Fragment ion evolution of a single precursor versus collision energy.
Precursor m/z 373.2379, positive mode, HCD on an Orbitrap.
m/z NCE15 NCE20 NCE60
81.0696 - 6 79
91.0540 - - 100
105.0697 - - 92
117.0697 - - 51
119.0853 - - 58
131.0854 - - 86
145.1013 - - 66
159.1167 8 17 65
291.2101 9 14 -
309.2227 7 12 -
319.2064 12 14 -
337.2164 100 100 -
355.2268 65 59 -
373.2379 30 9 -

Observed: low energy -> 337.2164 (C23H29O2+) base peak; high energy -> 91.0540 (C7H7+) base peak.
Adduct	[M+H]+
Formula	C23H32O4
Smiles	CC12CCC(O)CC1=CCC1C2CCC2(C)C(C3=CC(=O)OC3)CCC12O
Name	Xysmalogenin
Main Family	Apocynaceae
